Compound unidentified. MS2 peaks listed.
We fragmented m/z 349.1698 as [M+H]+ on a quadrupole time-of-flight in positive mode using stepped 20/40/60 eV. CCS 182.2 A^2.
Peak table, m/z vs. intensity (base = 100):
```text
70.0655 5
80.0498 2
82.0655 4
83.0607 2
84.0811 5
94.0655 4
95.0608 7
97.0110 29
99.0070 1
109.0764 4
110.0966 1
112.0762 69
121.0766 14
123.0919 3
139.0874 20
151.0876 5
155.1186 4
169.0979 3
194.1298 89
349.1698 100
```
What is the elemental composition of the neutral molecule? C17H24N4O2S. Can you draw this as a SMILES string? O1CCN(CC(=O)N(C)Cc2ccsc2)CC1Cn1cc(C)cn1.
